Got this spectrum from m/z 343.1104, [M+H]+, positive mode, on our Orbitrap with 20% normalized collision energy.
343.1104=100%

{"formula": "C18H18N2O3S", "smiles": "Cc1ccc(C)c(S(=O)(=O)NCc2ccc(-c3ccco3)nc2)c1"}
